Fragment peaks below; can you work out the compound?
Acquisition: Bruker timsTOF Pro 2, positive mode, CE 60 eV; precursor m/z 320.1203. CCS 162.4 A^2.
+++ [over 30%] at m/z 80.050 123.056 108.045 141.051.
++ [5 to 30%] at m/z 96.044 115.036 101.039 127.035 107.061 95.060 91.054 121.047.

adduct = [M+H]+
neutral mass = 319.1132
precursor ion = C16H16F2N3O2+
fragments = 141.051 C8H7F2+; 115.036 C6H5F2+; 101.039 C8H5+; 96.044 C5H6NO+; 80.050 C5H6N+
diagnostic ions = 91.054 = benzyl/tropylium
formula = C16H15F2N3O2
rdbe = 10
groups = amide; benzene ring; pyrimidine; aryl fluoride
smiles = O=C(CCc1cccc(F)c1F)N1CCc2nc[nH]c(=O)c2C1
name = 6-[3-(2,3-difluorophenyl)propanoyl]-3H,4H,5H,6H,7H,8H-pyrido[4,3-d]pyrimidin-4-one
